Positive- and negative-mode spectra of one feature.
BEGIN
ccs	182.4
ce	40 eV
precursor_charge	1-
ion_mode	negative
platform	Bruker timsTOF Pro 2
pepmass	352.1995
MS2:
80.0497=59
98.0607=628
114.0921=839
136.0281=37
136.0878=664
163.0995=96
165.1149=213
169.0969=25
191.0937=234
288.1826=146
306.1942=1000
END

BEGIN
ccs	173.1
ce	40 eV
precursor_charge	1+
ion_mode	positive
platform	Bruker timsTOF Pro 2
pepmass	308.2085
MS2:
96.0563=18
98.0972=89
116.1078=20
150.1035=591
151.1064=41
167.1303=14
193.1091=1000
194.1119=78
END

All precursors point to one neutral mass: 307.2013 from 352.1995 as [M+HCOO]-, 307.2012 from 308.2085 as [M+H]+.
Formula: C15H25N5O2
Fragments: from the [M+H]+ precursor, 193.1091 C9H13N4O+; 150.1035 C8H12N3+; 98.0972 C6H12N+
Name: 3-hydroxy-3-methyl-N-({5H,6H,7H,8H,9H-[1,2,4]triazolo[4,3-a]azepin-3-yl}methyl)piperidine-1-carboxamide
Smiles: CC1(O)CCCN(C(=O)NCc2nnc3n2CCCCC3)C1
